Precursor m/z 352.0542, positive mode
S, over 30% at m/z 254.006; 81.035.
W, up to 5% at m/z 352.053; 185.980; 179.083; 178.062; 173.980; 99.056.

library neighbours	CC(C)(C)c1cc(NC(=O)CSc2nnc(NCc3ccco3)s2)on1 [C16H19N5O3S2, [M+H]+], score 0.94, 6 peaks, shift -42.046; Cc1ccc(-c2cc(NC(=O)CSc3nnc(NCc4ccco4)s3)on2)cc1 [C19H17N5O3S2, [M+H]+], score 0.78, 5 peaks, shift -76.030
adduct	[M+H]+
neutral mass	351.0460
formula	C13H13N5O3S2
smiles	Cc1cc(NC(=O)CSc2nnc(NCc3ccco3)s2)on1
name	2-[(5-{[(furan-2-yl)methyl]amino}-1,3,4-thiadiazol-2-yl)sulfanyl]-N-(3-methyl-1,2-oxazol-5-yl)acetamide
instrument	Bruker timsTOF Pro 2
collision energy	20 eV
ccs	183.3
